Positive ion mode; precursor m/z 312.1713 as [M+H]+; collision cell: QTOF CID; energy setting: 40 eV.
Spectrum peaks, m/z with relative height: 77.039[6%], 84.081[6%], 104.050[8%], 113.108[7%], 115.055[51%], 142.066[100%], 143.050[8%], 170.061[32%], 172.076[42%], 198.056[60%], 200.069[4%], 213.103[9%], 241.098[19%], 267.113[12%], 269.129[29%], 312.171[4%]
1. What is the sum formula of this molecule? C18H21N3O2
2. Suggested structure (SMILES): CCN1CCN(C(=O)c2ccnc(Oc3ccccc3)c2)CC1
